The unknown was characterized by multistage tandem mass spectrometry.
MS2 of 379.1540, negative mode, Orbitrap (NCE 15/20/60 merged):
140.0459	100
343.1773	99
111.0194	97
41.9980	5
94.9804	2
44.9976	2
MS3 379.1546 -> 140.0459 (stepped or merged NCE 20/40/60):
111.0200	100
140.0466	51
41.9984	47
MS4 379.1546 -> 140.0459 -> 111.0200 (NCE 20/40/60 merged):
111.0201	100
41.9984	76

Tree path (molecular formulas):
C18H24ClN4O3- -(C13H18ClNO)-> C5H6N3O2- -(CH3N)-> C4H3N2O2-
Question: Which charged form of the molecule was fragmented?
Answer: [M+Cl]-
Question: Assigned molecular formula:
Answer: C18H24N4O3
Question: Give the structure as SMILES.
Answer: CCc1ccc(C(NC(=O)N2CC3(C2)NC(=O)NC3=O)C(C)C)cc1
